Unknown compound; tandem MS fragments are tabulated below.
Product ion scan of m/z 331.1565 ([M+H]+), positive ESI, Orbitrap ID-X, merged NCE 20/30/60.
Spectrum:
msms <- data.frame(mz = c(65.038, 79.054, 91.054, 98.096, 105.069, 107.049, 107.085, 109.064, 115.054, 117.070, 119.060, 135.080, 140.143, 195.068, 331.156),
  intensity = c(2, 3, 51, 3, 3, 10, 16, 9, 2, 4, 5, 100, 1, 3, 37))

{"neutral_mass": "330.1499", "fragments": "135.080 C9H11O+, 107.085 C8H11+, 91.054 C7H7+", "formula": "C19H23ClN2O", "name": "1-(4-chlorophenyl)-4-(2-ethoxybenzyl)piperazine", "smiles": "CCOc1ccccc1CN1CCN(c2ccc(Cl)cc2)CC1"}
